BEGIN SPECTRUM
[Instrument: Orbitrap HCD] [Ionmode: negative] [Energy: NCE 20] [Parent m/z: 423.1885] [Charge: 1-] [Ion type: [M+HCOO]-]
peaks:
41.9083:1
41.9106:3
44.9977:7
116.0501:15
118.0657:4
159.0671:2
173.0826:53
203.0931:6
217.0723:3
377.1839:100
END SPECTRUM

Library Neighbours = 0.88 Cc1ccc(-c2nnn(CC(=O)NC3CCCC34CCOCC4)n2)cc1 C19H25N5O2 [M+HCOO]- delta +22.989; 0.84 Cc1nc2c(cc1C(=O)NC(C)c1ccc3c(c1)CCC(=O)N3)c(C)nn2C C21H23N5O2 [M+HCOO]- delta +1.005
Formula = C19H22N8O
Fragments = 377.1839 C19H21N8O-; 203.0931 C10H11N4O-; 173.0826 C9H9N4-
Neutral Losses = CH2O2 (formic acid from the adduct) to 377.1839
Groups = amide; benzene ring; piperidine
Name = 2-[5-(4-methylphenyl)-2H-1,2,3,4-tetrazol-2-yl]-N-[1-(pyridazin-3-yl)piperidin-3-yl]acetamide
Smiles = Cc1ccc(-c2nnn(CC(=O)NC3CCCN(c4cccnn4)C3)n2)cc1
